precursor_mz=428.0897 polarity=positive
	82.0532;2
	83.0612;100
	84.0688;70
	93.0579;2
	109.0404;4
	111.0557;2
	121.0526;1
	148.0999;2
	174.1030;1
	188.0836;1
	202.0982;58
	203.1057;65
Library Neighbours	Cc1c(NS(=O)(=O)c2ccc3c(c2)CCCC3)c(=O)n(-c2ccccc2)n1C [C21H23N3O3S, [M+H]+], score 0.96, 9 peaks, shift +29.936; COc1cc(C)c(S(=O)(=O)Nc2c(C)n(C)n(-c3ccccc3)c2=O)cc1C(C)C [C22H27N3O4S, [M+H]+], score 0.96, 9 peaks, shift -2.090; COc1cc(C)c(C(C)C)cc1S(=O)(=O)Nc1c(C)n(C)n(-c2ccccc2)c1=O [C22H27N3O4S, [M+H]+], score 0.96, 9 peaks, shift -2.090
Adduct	[M+H]+
Neutral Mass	427.0814
Formula	C18H16F3N3O4S
Groups	sulfonamide, benzene ring, pyrazole, trifluoromethyl
Smiles	Cc1c(NS(=O)(=O)c2ccc(OC(F)(F)F)cc2)c(=O)n(-c2ccccc2)n1C
Name	N-(1,5-dimethyl-3-oxo-2-phenyl-2,3-dihydro-1H-pyrazol-4-yl)-4-(trifluoromethoxy)benzene-1-sulfonamide
Instrument	Bruker timsTOF Pro 2
Collision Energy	40 eV
Ccs	190.0
